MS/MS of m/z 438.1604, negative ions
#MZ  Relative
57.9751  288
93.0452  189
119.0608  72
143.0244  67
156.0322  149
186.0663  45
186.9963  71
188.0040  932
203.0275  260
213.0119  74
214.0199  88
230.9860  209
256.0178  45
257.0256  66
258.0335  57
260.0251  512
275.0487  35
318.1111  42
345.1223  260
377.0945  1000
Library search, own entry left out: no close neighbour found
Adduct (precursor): [M-H]-
Formula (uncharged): C22H25N5O3S
Write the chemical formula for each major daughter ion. 213.0119 C11H5N2OS-; 203.0275 C10H7N2OS-; 119.0608 C7H7N2-; 93.0452 C5H5N2-; 57.9751 CNS-
SMILES: CCOC(=O)c1[nH]c2ccc(OC)cc2c1NC(=S)N1CCN(c2ccccn2)CC1
Name: ETHYL 5-METHOXY-3-{[4-(PYRIDIN-2-YL)PIPERAZINE-1-CARBOTHIOYL]AMINO}-1H-INDOLE-2-CARBOXYLATE
Instrument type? Orbitrap ID-X
Energy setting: NCE 60
